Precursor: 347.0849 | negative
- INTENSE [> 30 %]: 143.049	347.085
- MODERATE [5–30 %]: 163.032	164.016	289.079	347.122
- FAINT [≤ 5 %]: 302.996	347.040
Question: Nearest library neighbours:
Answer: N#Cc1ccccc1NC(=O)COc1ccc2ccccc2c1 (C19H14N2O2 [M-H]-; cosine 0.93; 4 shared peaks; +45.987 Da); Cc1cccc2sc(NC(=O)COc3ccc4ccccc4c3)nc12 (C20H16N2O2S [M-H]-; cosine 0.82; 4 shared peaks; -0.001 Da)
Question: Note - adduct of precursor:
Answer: [M-H]-
Question: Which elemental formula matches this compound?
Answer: C20H16N2O2S
Question: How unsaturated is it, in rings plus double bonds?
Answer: 14
Question: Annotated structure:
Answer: Cc1ccc2nc(NC(=O)COc3cccc4ccccc34)sc2c1
Question: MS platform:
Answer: Orbitrap ID-X
Question: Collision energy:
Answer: NCE 20%
